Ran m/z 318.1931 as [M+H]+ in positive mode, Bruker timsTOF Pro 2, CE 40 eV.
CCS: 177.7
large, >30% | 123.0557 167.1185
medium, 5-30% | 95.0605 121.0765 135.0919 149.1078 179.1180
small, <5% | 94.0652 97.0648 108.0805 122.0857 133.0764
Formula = C16H23N5O2
Smiles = CCc1cc(C(=O)NCC2CCCOC2c2ccnn2C)[nH]n1
